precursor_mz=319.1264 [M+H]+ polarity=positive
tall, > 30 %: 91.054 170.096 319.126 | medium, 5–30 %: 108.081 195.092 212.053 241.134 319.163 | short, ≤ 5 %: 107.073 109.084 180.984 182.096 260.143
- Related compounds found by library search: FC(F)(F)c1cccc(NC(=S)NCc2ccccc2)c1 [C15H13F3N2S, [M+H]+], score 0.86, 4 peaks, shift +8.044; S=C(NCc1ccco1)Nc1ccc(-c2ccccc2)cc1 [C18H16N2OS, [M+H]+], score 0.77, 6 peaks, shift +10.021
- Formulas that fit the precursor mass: C20H18N2S (+0.2 ppm), C17H16F2N2O2 (+3.6 ppm), C10H24FN2O4PS (+4.0 ppm); 28 CHNOPSFCl formulas within 5 ppm
- Formula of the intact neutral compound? C20H18N2S
- 2D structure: S=C(NCc1ccccc1)Nc1ccc(-c2ccccc2)cc1
- Instrument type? Orbitrap ID-X
- Energy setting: 20% (normalized)
